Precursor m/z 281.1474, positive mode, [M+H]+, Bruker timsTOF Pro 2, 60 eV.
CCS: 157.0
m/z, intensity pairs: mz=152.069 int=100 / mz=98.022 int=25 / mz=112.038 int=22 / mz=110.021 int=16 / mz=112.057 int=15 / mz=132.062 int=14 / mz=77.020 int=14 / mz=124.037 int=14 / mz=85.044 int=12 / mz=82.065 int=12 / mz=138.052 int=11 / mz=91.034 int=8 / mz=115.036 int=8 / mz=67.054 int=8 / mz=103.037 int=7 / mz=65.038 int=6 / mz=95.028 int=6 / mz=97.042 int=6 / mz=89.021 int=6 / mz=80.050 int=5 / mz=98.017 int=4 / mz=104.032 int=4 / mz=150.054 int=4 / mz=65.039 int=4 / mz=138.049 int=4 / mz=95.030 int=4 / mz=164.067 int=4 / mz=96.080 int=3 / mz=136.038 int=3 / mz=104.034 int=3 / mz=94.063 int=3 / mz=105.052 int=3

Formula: C12H19F3N2O2
Rdbe: 3
Groups: amide; primary amine; piperidine; trifluoromethyl
Smiles: NC1CCC(C(F)(F)F)N(C(=O)COCC2CC2)C1
